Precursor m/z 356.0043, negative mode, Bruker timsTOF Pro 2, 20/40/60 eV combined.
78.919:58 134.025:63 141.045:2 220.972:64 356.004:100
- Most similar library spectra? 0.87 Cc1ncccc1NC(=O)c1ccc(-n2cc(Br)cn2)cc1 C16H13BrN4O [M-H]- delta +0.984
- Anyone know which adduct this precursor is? [M-H]-
- Top-ranked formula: C16H12BrN3O2
- Determine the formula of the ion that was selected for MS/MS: C16H11BrN3O2-
- 2D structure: O=C(Nc1ccccc1O)c1ccn(-c2cccc(Br)c2)n1
